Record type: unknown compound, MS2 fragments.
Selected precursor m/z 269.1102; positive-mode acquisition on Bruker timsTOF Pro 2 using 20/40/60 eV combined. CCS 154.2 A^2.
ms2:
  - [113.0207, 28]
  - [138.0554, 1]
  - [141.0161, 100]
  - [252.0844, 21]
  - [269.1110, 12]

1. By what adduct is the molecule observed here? [M+H]+
2. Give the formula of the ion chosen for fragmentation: C13H15F2N2O2+
3. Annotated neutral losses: H3N (ammonia) to 252.0844
4. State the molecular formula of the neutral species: C13H14F2N2O2
5. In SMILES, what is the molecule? CC1CN(C(=O)c2ccc(F)cc2F)CC1C(N)=O
